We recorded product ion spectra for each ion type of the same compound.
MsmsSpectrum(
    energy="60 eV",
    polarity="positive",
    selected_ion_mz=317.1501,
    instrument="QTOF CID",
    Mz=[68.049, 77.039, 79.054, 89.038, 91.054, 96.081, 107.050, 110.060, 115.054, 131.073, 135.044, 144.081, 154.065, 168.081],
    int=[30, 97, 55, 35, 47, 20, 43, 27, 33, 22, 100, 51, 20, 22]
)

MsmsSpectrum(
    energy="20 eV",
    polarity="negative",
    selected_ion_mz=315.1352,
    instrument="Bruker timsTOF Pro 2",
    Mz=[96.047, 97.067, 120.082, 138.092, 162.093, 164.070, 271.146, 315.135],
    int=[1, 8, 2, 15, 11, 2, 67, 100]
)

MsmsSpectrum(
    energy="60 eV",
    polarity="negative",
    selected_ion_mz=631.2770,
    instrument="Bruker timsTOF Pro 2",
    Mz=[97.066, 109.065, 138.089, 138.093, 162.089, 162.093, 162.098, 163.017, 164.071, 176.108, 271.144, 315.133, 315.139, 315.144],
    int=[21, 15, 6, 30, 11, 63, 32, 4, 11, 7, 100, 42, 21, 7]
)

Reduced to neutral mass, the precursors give 316.1428 from 317.1501 as [M+H]+; 316.1425 from 315.1352 as [M-H]-; 316.1421 from 631.2770 as [2M-H]-.
1. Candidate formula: C17H20N2O4
2. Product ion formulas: from the [M+H]+ precursor, 144.081 C10H10N+; 135.044 C8H7O2+; 91.054 C7H7+; 79.054 C6H7+; 77.039 C6H5+
3. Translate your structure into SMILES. c1(CNC(=O)C(C)Cc2c(C)noc2C)cccc(C(=O)O)c1
